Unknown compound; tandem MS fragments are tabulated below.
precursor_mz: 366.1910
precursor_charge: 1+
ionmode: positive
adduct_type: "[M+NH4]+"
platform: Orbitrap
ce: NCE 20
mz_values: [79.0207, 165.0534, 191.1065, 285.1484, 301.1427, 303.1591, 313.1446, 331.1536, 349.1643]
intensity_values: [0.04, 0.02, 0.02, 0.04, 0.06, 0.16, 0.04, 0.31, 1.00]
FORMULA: C19H24O6
NAME: Eurycomalactone
SMILES: CC1=CC(=O)C(O)C2(C)C1CC(=O)C1(C)C3C(=O)OC(C3C)C(O)C12
MAIN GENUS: Eurycoma
